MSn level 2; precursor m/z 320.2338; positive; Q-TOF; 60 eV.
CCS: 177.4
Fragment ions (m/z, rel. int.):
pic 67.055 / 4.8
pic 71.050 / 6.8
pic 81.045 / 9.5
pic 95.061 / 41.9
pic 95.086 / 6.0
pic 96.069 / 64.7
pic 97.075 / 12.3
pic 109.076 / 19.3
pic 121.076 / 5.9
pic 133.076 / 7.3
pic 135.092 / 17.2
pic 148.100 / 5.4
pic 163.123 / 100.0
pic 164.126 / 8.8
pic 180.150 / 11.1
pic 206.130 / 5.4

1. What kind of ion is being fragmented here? [M+H]+
2. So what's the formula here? C18H29N3O2
3. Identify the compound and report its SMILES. CCC1OCCCC1C(=O)N1CCC(Cc2nccn2C)CC1
4. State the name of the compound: 1-(2-ethyloxane-3-carbonyl)-4-[(1-methyl-1H-imidazol-2-yl)methyl]piperidine
